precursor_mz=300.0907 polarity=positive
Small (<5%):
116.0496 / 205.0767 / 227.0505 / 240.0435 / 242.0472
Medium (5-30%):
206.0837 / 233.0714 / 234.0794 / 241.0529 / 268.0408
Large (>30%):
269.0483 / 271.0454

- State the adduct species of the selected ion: [M+H]+
- Write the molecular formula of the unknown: C16H14ClN3O
- formula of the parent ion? C16H15ClN3O+
- Assign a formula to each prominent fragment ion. 269.0483 C15H10ClN2O+, 268.0408 C15H9ClN2O+, 241.0529 C14H10ClN2+, 233.0714 C15H9N2O+, 206.0837 C14H10N2+
- Putative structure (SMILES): CNC(=O)c1cc(Cl)ccc1NCc1ccccc1C#N
- Which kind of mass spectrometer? Bruker timsTOF Pro 2
- Which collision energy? 40 eV
- Collision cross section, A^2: 166.9
